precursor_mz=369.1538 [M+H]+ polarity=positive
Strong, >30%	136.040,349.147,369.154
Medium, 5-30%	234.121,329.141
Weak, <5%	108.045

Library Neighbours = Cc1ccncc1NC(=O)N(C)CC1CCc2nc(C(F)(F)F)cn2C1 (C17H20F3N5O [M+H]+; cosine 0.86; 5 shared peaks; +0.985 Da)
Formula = C17H19F3N4O2
Precursor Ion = C17H20F3N4O2+
Fragments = 349.147 C17H19F2N4O2+, 329.141 C17H18FN4O2+, 234.121 C10H15F3N3+, 136.040 C7H6NO2+, 108.045 C6H6NO+
Neutral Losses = FH (hydrogen fluoride) to 349.147
Smiles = CN(CC1CCc2nc(C(F)(F)F)cn2C1)C(=O)Cn1ccccc1=O
Instrument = Bruker timsTOF Pro 2
Collision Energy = 20 eV
Ccs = 169.8
